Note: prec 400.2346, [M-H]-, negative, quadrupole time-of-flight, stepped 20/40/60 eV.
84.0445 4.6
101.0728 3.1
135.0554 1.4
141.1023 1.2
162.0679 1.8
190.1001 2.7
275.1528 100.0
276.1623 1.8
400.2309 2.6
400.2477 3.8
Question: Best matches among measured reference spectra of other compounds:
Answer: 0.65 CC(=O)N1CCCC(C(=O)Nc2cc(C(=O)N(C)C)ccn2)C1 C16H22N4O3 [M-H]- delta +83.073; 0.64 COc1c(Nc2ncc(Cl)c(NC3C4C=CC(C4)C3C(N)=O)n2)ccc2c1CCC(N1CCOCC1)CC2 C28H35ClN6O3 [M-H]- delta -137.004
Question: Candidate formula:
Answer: C21H31N5O3
Question: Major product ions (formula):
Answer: 275.1528 C14H19N4O2-, 101.0728 C4H9N2O-, 84.0445 C4H6NO-
Question: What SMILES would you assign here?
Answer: O=C(CCCNC(=O)NC1CCCCC1)NC1CCN(C(=O)c2ccccn2)C1
